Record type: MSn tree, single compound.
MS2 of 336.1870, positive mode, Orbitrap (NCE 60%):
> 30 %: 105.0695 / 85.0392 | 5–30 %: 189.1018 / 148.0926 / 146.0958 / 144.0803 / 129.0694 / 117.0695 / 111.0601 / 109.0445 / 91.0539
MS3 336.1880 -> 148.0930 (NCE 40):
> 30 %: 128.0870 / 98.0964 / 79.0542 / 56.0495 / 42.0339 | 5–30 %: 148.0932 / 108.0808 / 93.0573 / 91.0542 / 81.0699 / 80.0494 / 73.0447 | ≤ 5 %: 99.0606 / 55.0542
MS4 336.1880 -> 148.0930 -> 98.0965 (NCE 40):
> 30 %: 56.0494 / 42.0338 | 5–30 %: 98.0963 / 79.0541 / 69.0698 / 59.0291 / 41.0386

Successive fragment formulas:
C18H24F2N3O+ -(C11H12N2O)-> C7H12F2N+ -(CF2)-> C6H12N+
- Which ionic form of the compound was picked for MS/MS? [M+H]+
- Which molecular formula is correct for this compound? C18H23F2N3O
- Enter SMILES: O=C(NCC1Cc2ccccc2CN1)N1CCC2(CC1)CC2(F)F
